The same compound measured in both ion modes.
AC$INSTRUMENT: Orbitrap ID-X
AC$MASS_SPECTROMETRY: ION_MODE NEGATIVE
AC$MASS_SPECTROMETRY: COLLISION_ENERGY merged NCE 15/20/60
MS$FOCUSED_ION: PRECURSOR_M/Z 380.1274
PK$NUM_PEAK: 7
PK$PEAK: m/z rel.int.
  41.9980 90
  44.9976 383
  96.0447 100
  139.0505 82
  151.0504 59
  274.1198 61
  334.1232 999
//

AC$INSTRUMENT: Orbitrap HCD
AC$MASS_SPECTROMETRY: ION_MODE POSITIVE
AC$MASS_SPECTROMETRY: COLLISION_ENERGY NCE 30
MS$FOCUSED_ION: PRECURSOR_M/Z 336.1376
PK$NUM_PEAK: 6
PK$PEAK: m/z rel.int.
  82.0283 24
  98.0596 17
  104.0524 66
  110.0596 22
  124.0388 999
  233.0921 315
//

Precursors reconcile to 335.1292 from 380.1274 as [M+HCOO]-; 335.1303 from 336.1376 as [M+H]+.
1. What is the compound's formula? C16H21N3O3S
2. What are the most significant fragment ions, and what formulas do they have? from the [M+H]+ precursor, 233.0921 C12H13N2O3+; 124.0388 C6H6NO2+; 104.0524 C4H10NS+
3. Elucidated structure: Cc1noc(C)c1C(=O)NCC(c1ccoc1)N1CCSCC1
